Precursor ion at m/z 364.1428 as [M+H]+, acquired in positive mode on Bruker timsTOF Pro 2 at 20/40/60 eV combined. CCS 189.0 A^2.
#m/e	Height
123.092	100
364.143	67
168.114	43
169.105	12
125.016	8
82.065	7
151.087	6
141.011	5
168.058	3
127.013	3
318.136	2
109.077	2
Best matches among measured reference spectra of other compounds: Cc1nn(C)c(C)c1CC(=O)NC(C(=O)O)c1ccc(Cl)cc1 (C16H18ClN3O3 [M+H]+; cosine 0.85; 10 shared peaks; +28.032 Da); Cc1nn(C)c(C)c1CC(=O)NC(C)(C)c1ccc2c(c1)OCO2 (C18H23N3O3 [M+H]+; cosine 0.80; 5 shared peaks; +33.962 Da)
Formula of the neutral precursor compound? C18H22ClN3O3
Class-specific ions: 125.016 = chlorobenzyl
What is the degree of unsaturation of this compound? 9
SMILES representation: CCC(NC(=O)Cc1c(C)nn(C)c1C)(C(=O)O)c1ccc(Cl)cc1
